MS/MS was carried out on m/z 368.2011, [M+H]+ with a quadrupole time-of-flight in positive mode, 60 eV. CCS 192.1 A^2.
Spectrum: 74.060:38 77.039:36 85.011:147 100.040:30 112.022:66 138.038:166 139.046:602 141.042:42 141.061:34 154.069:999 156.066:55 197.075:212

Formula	C18H29N3O3S
Smiles	CC(C)c1nc(CCNC(=O)N2CCOC3(CCOCC3)CC2)cs1
